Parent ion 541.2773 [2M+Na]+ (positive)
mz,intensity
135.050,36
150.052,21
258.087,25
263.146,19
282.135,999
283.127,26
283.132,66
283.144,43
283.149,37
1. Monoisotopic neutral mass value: 259.1433
2. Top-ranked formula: C13H17N5O
3. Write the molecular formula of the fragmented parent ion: C26H34N10NaO2+
4. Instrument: Bruker timsTOF Pro 2
5. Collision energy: 60 eV
6. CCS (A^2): 225.8
